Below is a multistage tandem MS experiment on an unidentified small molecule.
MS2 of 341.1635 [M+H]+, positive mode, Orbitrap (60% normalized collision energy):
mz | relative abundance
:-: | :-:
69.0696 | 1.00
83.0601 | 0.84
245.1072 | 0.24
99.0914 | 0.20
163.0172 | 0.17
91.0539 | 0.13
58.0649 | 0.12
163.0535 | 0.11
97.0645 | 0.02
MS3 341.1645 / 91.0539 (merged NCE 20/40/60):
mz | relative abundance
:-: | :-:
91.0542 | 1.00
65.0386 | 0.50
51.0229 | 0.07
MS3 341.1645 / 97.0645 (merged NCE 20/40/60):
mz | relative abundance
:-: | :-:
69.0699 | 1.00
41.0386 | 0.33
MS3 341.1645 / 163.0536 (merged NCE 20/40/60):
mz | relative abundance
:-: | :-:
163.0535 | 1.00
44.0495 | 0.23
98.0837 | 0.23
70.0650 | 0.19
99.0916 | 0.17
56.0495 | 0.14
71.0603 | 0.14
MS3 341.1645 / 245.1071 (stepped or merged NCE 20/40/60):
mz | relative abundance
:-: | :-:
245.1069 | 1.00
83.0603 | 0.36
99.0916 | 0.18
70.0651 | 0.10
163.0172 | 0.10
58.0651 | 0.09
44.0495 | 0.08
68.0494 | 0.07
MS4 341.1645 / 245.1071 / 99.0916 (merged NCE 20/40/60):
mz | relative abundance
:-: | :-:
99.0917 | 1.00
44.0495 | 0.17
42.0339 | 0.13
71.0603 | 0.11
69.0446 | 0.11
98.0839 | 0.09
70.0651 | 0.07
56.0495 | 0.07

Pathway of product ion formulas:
C15H25N4O3S+, minus C9H16N4O2S gives C6H9O+
C15H25N4O3S+, minus C10H14N2O gives C5H11N2O2S+
C15H25N4O3S+, minus C6H8O gives C9H17N4O2S+, minus C4H6N2O2S gives C5H11N2+
Question: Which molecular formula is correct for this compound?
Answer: C15H24N4O3S
Question: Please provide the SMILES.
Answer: Cn1cnc(S(=O)(=O)N2CCCN(C(=O)C3CCCC3)CC2)c1
